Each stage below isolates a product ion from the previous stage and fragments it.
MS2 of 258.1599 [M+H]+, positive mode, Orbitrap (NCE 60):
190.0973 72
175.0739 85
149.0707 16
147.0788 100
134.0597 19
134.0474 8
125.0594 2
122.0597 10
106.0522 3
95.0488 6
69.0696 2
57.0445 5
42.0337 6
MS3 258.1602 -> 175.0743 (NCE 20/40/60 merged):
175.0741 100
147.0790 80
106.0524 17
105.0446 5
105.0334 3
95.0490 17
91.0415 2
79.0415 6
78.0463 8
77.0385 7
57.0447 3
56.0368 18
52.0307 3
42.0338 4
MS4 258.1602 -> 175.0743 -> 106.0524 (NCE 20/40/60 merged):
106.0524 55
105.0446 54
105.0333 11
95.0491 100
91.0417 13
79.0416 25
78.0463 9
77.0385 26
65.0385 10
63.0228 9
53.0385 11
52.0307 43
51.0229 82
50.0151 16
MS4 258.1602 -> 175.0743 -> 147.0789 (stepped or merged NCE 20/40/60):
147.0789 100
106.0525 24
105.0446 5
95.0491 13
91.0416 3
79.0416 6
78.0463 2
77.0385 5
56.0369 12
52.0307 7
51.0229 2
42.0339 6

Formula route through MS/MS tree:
C15H20N3O+ -(C6H11)-> C9H9N3O+ -(C3H3NO)-> C6H6N2+
C15H20N3O+ -(C6H11)-> C9H9N3O+ -(CO)-> C8H9N3+
1. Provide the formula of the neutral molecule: C15H19N3O
2. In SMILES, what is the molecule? COc1ccc(-c2nc(C)nn2C2CCCC2)cc1
